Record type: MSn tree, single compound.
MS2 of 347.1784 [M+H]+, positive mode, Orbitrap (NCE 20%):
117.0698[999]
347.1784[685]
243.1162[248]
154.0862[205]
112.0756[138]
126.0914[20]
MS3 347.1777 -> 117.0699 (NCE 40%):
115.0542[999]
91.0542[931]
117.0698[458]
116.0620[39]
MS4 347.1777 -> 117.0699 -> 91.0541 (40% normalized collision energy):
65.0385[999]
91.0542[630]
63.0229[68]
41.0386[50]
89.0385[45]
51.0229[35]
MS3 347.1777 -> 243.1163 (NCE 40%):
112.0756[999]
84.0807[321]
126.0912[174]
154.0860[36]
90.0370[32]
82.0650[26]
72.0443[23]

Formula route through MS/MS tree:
C19H27N2O2S+ -(C10H18N2O2S)-> C9H9+ -(C2H2)-> C7H7+
C19H27N2O2S+ -(C8H8)-> C11H19N2O2S+
Formula: C19H26N2O2S
Smiles: CC(=O)N1CCC(C(=O)N2CCSC(c3ccccc3)CC2)CC1
